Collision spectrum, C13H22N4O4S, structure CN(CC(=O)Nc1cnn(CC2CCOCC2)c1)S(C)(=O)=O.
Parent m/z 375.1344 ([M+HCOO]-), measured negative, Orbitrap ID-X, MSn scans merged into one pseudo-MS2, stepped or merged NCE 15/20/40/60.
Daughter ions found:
251.151 100; 329.129 70; 78.986 43; 63.962 21; 108.020 20; 148.007 4; 81.033 3; 181.098 2
